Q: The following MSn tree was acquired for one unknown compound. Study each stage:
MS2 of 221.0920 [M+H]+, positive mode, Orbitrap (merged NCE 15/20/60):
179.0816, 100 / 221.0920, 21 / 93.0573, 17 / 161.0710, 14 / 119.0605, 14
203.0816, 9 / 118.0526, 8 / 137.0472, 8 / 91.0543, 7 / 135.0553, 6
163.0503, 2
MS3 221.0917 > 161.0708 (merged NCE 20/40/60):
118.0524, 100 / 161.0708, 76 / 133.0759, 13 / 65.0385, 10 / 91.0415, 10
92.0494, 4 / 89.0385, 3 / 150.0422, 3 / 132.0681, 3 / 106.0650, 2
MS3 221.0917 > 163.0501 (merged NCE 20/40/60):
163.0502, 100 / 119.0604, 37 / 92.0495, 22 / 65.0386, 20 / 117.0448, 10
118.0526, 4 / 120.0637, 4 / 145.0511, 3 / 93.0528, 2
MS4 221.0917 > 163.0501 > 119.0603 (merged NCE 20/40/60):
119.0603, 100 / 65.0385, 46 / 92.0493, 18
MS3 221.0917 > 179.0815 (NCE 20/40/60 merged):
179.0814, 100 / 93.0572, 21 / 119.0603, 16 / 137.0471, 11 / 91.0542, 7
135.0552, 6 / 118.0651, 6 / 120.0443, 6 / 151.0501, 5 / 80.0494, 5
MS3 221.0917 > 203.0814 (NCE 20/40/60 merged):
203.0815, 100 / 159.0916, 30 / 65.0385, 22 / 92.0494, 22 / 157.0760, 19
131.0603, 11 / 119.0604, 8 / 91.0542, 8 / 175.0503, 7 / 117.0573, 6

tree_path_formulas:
C11H13N2O3+ -(C2H4O2)-> C9H9N2O+
C11H13N2O3+ -(C3H6O)-> C8H7N2O2+ -(CO2)-> C7H7N2+
C11H13N2O3+ -(C2H2O)-> C9H11N2O2+
C11H13N2O3+ -(H2O)-> C11H11N2O2+
- Suggest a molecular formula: C11H12N2O3
- Translate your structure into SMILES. CC1CC(=O)Nc2cc(C(=O)O)ccc2N1
